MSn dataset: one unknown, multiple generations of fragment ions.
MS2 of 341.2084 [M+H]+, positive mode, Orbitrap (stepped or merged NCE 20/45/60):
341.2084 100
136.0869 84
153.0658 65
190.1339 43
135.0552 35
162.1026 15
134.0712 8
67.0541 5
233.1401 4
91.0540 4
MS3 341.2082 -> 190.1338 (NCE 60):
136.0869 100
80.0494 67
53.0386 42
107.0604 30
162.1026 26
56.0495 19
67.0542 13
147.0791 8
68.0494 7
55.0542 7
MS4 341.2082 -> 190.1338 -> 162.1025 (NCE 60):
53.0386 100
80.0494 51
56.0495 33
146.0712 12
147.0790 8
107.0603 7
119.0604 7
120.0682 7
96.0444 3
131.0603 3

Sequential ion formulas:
C18H25N6O+ -(C7H9N3O)-> C11H16N3+ -(C2H4)-> C9H12N3+
Deduce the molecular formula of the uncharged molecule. C18H24N6O
Output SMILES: CCc1cc(N2CCC(NC(=O)c3cc4n(n3)CCC4)CC2)ncn1
